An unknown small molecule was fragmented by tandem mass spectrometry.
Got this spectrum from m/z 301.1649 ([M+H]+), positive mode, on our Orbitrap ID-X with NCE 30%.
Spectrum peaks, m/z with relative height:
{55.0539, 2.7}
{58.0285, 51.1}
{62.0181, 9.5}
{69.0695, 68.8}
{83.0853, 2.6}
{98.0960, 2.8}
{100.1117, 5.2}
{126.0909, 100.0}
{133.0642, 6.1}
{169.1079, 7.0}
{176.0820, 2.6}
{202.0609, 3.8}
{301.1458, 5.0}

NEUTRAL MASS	300.1586
PRECURSOR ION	C16H21N4O2+
FRAGMENTS	126.0909 C7H12NO+, 69.0695 C5H9+, 58.0285 C2H4NO+
FORMULA	C16H20N4O2
RDBE	9
GROUPS	urea; benzene ring
SMILES	c1ccccc1-c1nc(CNC(=O)N(C)C2CCCC2)no1
